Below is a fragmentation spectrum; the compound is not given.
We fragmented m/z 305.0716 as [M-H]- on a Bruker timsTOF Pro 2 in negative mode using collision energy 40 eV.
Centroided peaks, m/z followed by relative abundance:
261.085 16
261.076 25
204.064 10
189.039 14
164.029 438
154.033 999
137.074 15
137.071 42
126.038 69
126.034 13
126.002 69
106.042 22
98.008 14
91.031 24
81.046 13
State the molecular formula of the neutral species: C13H14N4O3S. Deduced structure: n1cc(C(=O)N2CCCC2C(=O)O)sc1-c1cnn(C)c1.
